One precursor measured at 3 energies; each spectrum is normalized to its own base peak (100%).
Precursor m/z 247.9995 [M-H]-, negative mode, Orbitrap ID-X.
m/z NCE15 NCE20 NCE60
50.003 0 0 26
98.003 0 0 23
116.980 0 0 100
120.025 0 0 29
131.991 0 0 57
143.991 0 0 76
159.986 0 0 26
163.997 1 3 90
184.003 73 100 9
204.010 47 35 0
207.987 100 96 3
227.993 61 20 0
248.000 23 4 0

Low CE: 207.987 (C9H3FNO2S-) most intense. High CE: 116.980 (C7HS-) most intense.
Which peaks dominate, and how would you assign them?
227.993 C9H4F2NO2S-, 207.987 C9H3FNO2S-, 204.010 C8H5F3NS-, 184.003 C8H4F2NS-, 159.986 C8H2NOS-, 116.980 C7HS-
What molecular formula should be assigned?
C9H6F3NO2S
Structure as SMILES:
O=C(O)c1cc2sccc2n1CC(F)(F)F
